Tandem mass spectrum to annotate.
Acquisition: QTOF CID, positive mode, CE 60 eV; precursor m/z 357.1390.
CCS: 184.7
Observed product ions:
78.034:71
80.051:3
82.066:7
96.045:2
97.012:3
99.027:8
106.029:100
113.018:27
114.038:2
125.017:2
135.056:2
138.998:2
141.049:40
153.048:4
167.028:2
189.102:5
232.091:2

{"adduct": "[M+H]+", "formula": "C18H20N4O2S", "smiles": "O=C(Nc1nc(C2CC2)cs1)C1CCCN(C(=O)c2ccncc2)C1", "name": "N-(4-cyclopropyl-1,3-thiazol-2-yl)-1-(pyridine-4-carbonyl)piperidine-3-carboxamide"}
